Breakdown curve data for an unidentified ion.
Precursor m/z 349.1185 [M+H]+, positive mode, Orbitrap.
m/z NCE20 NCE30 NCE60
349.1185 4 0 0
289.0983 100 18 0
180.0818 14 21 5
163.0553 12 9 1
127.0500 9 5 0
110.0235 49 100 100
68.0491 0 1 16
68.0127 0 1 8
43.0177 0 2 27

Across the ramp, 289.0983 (C15H14FN2O3+) is the base peak at the low end and 110.0235 (C5H4NO2+) at the high end.
Which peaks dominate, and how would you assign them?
289.0983 C15H14FN2O3+, 180.0818 C10H11FNO+, 163.0553 C10H8FO+, 110.0235 C5H4NO2+, 68.0491 C4H6N+, 43.0177 C2H3O+
Suggest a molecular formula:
C17H17FN2O5
Identify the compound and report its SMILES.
COC(=O)C1CC(Oc2ccccc2F)CN1C(=O)c1cc(C)on1
